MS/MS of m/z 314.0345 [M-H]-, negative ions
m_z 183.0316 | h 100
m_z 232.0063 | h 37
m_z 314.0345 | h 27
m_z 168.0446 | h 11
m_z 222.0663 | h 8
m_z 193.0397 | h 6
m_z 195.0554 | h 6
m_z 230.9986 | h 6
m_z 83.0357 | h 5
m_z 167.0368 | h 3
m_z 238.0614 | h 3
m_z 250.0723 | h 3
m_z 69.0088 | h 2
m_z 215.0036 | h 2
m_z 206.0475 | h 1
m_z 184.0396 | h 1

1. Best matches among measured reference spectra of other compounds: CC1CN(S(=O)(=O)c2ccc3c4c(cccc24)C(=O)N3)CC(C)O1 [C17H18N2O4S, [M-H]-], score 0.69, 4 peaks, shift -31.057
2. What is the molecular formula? C13H9N5O3S
3. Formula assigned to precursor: C13H8N5O3S-
4. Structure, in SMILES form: O=C1Nc2ccc(S(=O)(=O)Nc3ncn[nH]3)c3cccc1c23
5. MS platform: Orbitrap ID-X
6. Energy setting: NCE 30%
